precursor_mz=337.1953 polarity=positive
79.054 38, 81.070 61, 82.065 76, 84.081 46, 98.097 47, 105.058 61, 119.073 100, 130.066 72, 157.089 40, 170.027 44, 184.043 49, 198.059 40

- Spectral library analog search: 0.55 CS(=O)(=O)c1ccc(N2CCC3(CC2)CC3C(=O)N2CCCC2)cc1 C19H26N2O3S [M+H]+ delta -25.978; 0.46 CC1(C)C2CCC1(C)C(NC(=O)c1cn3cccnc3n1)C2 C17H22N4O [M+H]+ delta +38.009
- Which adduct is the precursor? [M+H]+
- Top-ranked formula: C18H28N2O2S
- Degree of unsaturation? 6
- Compound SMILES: CCS(=O)(=O)c1ccc(N2CCC3CCC(C2)N3C(C)C)cc1
- Record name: 3-[4-(ethanesulfonyl)phenyl]-9-(propan-2-yl)-3,9-diazabicyclo[4.2.1]nonane
- Instrument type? Bruker timsTOF Pro 2
- Collision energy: 60 eV
- CCS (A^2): 183.9
